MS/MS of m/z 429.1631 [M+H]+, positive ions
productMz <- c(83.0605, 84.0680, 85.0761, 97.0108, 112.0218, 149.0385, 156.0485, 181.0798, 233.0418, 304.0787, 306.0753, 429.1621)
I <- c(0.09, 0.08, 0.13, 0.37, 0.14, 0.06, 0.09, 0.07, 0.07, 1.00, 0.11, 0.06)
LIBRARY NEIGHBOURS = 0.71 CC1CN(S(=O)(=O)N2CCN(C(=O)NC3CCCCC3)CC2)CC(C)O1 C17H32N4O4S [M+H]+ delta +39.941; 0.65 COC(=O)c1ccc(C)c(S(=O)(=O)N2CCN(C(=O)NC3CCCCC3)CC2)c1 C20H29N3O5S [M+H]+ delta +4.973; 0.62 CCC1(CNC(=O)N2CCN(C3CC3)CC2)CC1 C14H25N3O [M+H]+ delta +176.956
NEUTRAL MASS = 428.1552
FORMULA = C18H28N4O4S2
FRAGMENTS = 304.0787 C11H18N3O3S2+, 156.0485 C7H10NOS+, 112.0218 C5H6NS+, 97.0108 C5H5S+, 85.0761 C4H9N2+
RDBE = 7
SMILES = CC(=O)NCc1ccc(S(=O)(=O)N2CCN(C(=O)NC3CCCCC3)CC2)s1
INSTRUMENT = Bruker timsTOF Pro 2
COLLISION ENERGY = 20/40/60 eV combined
CCS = 193.5
